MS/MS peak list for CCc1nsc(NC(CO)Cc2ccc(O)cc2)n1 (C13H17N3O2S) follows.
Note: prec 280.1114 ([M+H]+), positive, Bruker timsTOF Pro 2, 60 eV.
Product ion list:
[75.001] 0.06
[77.039] 0.51
[79.055] 0.09
[88.022] 0.08
[91.056] 0.03
[103.055] 0.04
[107.050] 1.00
Collision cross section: 163.0
